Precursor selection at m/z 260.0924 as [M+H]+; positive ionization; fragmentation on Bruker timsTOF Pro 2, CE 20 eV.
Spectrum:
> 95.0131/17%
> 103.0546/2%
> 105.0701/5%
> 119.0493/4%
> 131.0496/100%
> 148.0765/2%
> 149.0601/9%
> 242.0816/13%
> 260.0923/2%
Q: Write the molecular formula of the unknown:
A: C14H13NO4
Q: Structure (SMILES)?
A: O=C(O)c1ccc(CCNC(=O)c2ccoc2)cc1
Q: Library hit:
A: 4-{2-[(furan-3-yl)formamido]ethyl}benzoic acid
